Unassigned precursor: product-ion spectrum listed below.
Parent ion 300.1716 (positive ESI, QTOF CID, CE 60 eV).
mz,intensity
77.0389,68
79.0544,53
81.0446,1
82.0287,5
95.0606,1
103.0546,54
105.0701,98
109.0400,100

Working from [M+H]+: M = 300.1716 - 1.0073 = 299.1643 Da.
Mass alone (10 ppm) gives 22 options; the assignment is C17H21N3O2, error +3.2 ppm, RDBE 9.
The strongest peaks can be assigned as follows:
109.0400 C5H5N2O+, loss of C12H17NO
105.0701 C8H9+, loss of C9H13N3O2
103.0546 C8H7+, loss of C9H15N3O2
82.0287 C4H4NO+, loss of C13H18N2O
79.0544 C6H7+, loss of C11H15N3O2
77.0389 C6H5+, loss of C11H17N3O2; phenyl
Substructures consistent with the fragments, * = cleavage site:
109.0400 *C(=O)c1cnn(C)c1
105.0701 *CCc1ccccc1
103.0546 *CCc1ccccc1
82.0287 *N(*)C1CCOC1
It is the C17H21N3O2 compound drawn as Cn1cc(C(=O)N(CCc2ccccc2)C2CCOC2)cn1.
